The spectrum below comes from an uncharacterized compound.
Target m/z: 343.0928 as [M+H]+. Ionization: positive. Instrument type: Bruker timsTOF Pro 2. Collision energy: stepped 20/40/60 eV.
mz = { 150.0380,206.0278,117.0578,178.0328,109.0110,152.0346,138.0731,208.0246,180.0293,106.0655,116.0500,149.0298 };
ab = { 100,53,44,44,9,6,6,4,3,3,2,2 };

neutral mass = 342.0850
precursor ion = C15H17F2N2O3S+
fragments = 152.0346 C7H6NO3+; 138.0731 C5H10F2NO+; 117.0578 C8H7N+; 109.0110 C6H5S+
formula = C15H16F2N2O3S
rdbe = 8
groups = amide; lactam; thioether; benzene ring
smiles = O=C(CN1C(=O)CSc2ccccc21)N1CC(OCC(F)F)C1
